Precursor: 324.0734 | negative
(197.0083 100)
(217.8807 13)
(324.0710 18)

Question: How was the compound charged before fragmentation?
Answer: [M-H]-
Question: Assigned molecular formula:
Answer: C12H15ClF3N3O2
Question: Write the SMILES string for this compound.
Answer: Cc1c(Cl)c(C(F)(F)F)nn1CC(=O)NCC1CCCO1
Question: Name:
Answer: 2-[4-chloro-5-methyl-3-(trifluoromethyl)-1H-pyrazol-1-yl]-N-(tetrahydro-2-furanylmethyl)acetamide
Question: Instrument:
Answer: Orbitrap ID-X
Question: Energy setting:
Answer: NCE 20/30/60 merged
